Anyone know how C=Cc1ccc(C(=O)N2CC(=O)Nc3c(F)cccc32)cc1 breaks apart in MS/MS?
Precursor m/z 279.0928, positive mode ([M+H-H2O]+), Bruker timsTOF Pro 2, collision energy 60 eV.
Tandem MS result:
**intense, above 30% of base peak** 77.038
**moderate, 5-30%** 77.041,95.006,128.061,129.069,153.069,157.019,173.048,183.035,201.046,202.044
**faint, below 5%** 133.020
Ion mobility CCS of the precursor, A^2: 161.4
